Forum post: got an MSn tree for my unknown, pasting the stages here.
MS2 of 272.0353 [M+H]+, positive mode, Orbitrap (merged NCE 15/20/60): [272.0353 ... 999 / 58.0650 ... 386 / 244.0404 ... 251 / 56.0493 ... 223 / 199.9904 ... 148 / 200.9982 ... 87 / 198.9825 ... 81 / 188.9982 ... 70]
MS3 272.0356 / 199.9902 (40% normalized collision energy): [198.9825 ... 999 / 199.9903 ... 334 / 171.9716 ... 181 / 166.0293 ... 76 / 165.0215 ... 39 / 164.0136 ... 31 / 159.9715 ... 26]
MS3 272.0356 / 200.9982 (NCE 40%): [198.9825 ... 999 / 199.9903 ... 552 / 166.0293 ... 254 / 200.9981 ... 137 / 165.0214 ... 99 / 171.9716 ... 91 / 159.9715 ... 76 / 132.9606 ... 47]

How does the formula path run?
C11H12Cl2N3O+, minus C3H5NO gives C8H7Cl2N2+
formula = C11H11Cl2N3O
class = Organic acids and derivatives > Carboxylic acids and derivatives > Amino acids, peptides, and analogues
smiles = O=C1Nc2cc(Cl)c(Cl)cc2N2CCNCC12
name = (Rac)-WAY-161503
